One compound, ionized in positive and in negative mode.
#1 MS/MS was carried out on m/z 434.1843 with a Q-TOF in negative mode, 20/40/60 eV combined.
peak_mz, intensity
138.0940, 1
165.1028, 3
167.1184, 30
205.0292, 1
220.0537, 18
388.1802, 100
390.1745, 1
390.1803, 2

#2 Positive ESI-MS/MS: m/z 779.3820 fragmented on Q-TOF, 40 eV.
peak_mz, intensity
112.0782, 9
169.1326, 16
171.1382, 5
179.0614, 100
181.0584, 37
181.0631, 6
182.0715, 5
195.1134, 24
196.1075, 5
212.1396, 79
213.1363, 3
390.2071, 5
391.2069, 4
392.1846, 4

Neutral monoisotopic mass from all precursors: 389.1861 from 434.1843 as [M+HCOO]-, 389.1874 from 779.3820 as [2M+H]+.
formula	C21H28ClN3O2
fragments	from the [2M+H]+ precursor, 212.1396 C10H18N3O2+, 196.1075 C9H14N3O2+, 195.1134 C10H15N2O2+, 179.0614 C11H12Cl+, 169.1326 C9H17N2O+
smiles	CC1CC1C(NC(=O)N1CCCCC1C1CNC(=O)C1)c1ccc(Cl)cc1
name	N-[(4-chlorophenyl)(2-methylcyclopropyl)methyl]-2-(5-oxopyrrolidin-3-yl)piperidine-1-carboxamide
